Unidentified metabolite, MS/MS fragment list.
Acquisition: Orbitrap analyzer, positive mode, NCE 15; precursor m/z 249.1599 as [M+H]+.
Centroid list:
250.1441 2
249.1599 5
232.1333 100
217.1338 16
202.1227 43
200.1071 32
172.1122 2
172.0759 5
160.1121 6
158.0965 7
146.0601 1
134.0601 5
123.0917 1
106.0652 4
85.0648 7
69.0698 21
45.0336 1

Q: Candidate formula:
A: C14H20N2O2
Q: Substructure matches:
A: amide; methoxy; primary amine; benzene ring
Q: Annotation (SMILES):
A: C(C(=O)Nc1cccc(CN)c1)C1(OC)CCC1
